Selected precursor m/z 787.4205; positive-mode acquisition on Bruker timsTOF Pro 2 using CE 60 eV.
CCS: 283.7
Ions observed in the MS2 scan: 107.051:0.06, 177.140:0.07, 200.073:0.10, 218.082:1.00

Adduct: [2M+H]+
Formula: C23H27N3O3
Precursor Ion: C46H55N6O6+
Smiles: Cc1cccc(N2CCN(Cc3ccc(NC(=O)C4(C(=O)O)CC4)cc3)CC2)c1
